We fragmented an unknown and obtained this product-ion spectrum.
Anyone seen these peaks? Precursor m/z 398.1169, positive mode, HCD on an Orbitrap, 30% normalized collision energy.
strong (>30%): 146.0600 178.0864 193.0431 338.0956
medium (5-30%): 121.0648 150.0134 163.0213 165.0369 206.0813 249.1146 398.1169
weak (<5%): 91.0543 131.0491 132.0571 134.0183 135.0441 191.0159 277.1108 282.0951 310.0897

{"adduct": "[M+H]+", "formula": "C20H19N3O4S", "smiles": "COC(=O)C(Cc1ccccc1)NC(=O)c1snnc1-c1ccc(OC)cc1"}
